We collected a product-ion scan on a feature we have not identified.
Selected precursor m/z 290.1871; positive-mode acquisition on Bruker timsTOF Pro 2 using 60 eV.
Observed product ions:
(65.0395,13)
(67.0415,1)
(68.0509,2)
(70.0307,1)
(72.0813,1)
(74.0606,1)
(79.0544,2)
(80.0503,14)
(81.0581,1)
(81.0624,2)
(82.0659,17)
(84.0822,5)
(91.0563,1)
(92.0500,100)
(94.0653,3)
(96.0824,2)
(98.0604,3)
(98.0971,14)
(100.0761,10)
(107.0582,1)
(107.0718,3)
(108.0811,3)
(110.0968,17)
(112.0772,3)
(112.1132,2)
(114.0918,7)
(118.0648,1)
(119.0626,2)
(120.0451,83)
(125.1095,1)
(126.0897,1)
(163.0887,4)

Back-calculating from [M+H]+, 290.1871 - 1.0073 yields a neutral mass of 289.1798 Da.
Formula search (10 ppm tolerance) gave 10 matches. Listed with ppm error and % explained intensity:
C9H23N9S +0.4 ppm, 69%
C16H23N3O2 +2.8 ppm, 96%
C9H20FN9O +8.1 ppm, 70%
A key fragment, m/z 163.0887, matches C9H11N2O+ derived from C16H23N3O2 and has no counterpart in C9H20FN9O.
Preferred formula C16H23N3O2 -- +2.8 ppm, RDBE 7, strongest fragment support.
Top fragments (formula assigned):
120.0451 C7H6NO+, loss of C9H18N2O
114.0918 C6H12NO+, loss of C10H12N2O
110.0968 C7H12N+, loss of C9H12N2O2
100.0761 C5H10NO+, loss of C11H14N2O; methylene-morpholinium
98.0971 C6H12N+, loss of C10H12N2O2
92.0500 C6H6N+, loss of C10H18N2O2
82.0659 C5H8N+, loss of C11H16N2O2
80.0503 C5H6N+, loss of C11H18N2O2
65.0395 C5H5+, loss of C11H19N3O2
Which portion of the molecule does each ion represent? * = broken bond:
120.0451 *C(=O)Cc1cccnc1
110.0968 *C1CCN(CC)CC1*
92.0500 *Cc1cccnc1
80.0503 *c1cccnc1
The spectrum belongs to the C16H23N3O2 compound CCN1CCC2C(C1)OCCN2C(=O)Cc1cccnc1.
